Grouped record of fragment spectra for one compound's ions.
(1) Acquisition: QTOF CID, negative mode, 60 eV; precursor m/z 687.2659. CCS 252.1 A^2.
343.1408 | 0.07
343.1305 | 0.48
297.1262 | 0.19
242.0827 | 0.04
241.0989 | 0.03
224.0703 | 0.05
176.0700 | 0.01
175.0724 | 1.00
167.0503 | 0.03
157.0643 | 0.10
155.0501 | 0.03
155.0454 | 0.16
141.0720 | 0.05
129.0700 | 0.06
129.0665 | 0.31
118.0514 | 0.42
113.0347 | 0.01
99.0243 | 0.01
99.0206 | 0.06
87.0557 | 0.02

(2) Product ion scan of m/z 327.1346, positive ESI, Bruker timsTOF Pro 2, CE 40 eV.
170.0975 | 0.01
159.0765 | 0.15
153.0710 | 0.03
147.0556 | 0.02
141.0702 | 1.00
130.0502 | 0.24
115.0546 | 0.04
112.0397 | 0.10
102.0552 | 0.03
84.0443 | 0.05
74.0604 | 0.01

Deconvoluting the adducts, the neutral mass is 344.1366 from 687.2659 as [2M-H]-, 344.1379 from 327.1346 as [M+H-H2O]+.
{"formula": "C18H20N2O5", "fragments": "from the [2M-H]- precursor, 343.1305 C18H19N2O5-; 297.1262 C17H17N2O3-; 175.0724 C6H11N2O4-; 129.0665 C5H9N2O2-; 118.0514 C4H8NO3-", "smiles": "CC(O)(CNC(=O)CNC(=O)Cc1cccc2ccccc12)C(=O)O", "name": "2-hydroxy-2-methyl-3-{2-[2-(naphthalen-1-yl)acetamido]acetamido}propanoic acid"}
